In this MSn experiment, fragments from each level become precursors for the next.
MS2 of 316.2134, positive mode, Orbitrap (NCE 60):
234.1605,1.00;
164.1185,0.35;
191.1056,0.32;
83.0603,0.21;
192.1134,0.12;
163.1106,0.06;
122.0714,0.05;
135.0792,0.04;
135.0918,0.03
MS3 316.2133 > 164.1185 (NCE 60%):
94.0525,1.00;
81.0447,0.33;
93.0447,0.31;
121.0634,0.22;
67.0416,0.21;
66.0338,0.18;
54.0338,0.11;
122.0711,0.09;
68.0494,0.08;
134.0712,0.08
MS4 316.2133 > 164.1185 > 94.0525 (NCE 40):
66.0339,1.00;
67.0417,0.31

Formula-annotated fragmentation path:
C17H26N5O+ -(C8H12N2O)-> C9H14N3+ -(C4H8N)-> C5H6N2+
Question: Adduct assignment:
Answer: [M+H]+
Question: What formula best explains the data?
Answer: C17H25N5O
Question: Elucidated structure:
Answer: CC(C)Cc1cc(N2CCC(O)(c3nccn3C)CC2)ncn1
